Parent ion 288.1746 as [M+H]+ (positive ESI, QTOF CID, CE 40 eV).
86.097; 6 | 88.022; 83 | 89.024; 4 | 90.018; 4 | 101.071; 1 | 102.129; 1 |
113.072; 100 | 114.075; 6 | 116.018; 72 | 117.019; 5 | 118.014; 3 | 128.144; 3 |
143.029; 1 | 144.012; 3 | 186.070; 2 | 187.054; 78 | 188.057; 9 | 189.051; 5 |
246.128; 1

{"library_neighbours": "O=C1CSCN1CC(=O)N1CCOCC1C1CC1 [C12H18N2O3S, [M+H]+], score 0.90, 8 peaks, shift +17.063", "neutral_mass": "287.1667", "candidate_formulas": "C13H22F5N (+0.3 ppm), C13H25N3O2S (+2.0 ppm), C8H20F3N7O (-2.9 ppm), C14H26NO3P (+8.0 ppm), C15H23F2NO2 (-8.2 ppm); 12 CHNOPSFCl formulas within 10 ppm", "formula": "C13H25N3O2S", "precursor_ion": "C13H26N3O2S+", "smiles": "CC(C)N(CCNC(=O)CN1CSCC1=O)C(C)C"}
